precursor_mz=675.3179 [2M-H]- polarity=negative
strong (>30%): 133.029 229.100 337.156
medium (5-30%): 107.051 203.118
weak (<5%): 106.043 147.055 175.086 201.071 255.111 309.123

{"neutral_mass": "338.1630", "formula": "C20H22N2O3", "fragments": "337.156 C20H21N2O3-, 229.100 C13H13N2O2-, 203.118 C12H15N2O-, 133.029 C8H5O2-, 107.051 C7H7O-", "groups": "amide; phenol; benzene ring", "smiles": "O=C(Cc1ccccc1O)NCc1cccc(NC(=O)C2CCC2)c1", "instrument": "Bruker timsTOF Pro 2", "collision_energy": "60 eV", "ccs": "254.0"}
